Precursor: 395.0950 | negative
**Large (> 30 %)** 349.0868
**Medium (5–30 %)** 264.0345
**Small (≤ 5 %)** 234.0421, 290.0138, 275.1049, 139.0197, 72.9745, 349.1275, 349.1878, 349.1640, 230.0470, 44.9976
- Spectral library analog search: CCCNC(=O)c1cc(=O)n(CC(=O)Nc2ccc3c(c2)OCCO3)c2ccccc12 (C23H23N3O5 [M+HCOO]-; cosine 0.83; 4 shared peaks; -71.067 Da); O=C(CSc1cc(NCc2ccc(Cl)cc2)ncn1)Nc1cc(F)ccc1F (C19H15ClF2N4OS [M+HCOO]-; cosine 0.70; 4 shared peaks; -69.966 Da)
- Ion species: [M+HCOO]-
- Molecular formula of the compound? C16H19ClN4OS
- Formula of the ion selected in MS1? C17H20ClN4O3S-
- What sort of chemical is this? Organosulfur compounds > Thioethers > Aryl thioethers
- Candidate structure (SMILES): CCCNC(=O)CSc1cc(NCc2ccc(Cl)cc2)ncn1
- Instrument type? Orbitrap ID-X
- Collision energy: 20% (normalized)
